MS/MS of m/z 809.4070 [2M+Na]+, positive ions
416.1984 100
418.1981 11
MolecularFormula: C20H31N3O3S. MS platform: Bruker timsTOF Pro 2. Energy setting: stepped 20/40/60 eV. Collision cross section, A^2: 280.7.
